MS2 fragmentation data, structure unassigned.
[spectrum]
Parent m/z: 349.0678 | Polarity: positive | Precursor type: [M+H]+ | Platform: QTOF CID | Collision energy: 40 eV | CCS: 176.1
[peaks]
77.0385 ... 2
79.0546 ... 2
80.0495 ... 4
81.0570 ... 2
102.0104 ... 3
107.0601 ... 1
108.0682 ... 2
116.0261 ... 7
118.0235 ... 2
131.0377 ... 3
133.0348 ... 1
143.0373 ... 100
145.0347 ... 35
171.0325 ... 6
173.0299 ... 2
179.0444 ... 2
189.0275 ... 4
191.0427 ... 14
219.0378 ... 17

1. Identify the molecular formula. C13H12ClF3N4O2
2. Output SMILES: Cc1nn(CC(=O)Nc2cc(C(F)(F)F)c[nH]c2=O)c(C)c1Cl
